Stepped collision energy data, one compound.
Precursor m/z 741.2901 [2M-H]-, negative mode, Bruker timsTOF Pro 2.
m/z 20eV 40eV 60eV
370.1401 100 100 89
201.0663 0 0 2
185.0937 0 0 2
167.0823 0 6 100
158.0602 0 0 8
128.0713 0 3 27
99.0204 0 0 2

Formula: C19H21N3O5. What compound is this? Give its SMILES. O=C(O)C1CCCN(C(=O)Cn2c(=O)ccn(Cc3ccccc3)c2=O)C1.
